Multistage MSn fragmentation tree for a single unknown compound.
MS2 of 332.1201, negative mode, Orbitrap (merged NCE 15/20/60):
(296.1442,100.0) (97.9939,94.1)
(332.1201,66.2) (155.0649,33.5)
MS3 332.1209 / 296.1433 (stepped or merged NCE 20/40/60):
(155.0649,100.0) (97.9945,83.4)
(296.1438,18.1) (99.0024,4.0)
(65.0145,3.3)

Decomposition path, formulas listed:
C14H23ClN3O2S-, minus ClH gives C14H22N3O2S-
Which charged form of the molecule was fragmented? [M+Cl]-
From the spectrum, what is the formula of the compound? C14H23N3O2S
Proposed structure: CC(C)(C)c1cnc(NC(=O)NC2CC(O)C2(C)C)s1
